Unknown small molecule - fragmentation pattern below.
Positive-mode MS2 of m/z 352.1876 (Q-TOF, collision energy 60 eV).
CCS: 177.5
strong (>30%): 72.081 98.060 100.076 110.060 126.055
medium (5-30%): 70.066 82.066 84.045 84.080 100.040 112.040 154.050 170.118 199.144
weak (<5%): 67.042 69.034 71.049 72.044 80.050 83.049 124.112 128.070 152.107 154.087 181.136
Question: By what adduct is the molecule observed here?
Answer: [M+H]+
Question: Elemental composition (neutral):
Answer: C17H25N3O5
Question: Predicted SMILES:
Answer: O=C(CCN1C(=O)CCC1=O)N1CCCC(O)(C(=O)N2CCCC2)C1
Question: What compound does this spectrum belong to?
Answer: 1-{3-[3-hydroxy-3-(pyrrolidine-1-carbonyl)piperidin-1-yl]-3-oxopropyl}pyrrolidine-2,5-dione
